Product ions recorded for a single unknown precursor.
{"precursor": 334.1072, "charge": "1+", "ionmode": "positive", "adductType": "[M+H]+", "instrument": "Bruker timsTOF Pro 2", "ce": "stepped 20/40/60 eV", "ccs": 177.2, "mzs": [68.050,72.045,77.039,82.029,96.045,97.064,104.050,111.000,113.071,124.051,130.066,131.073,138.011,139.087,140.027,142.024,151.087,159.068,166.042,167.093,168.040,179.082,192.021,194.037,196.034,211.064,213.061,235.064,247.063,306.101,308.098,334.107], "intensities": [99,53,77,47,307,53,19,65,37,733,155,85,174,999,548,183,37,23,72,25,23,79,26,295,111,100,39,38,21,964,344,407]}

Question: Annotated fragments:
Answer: 140.027 C7H7ClN+, 124.051 C5H6N3O+, 96.045 C5H6NO+
Question: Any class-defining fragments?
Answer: 77.039 = phenyl
Question: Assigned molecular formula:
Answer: C15H16ClN5O2
Question: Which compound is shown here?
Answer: N-[1-(2-chlorophenyl)-2-oxopyrrolidin-3-yl]-2-(1-methyl-1H-1,2,3-triazol-5-yl)acetamide
Question: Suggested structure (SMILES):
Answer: Cn1nncc1CC(=O)NC1CCN(c2ccccc2Cl)C1=O
